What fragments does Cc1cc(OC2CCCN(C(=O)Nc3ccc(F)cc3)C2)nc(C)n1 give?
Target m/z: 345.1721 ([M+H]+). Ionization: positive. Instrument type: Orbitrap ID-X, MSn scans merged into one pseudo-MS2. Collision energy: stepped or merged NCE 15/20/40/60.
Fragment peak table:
# over 30%
56.0493 [C3H6N+]; 84.0805 [C5H10N+]; 221.1085 [C12H14FN2O+]
# 5 to 30%
42.0338 [C2H4N+]; 55.0541 [C4H7+]; 67.0540 [C5H7+]; 84.0442 [C4H6NO+]; 110.0400 [C6H5FN+]; 125.0707 [C6H9N2O+]
# up to 5%
82.0650 [C5H8N+]; 110.0598 [C6H8NO+]; 345.1721 [C18H22FN4O2+]
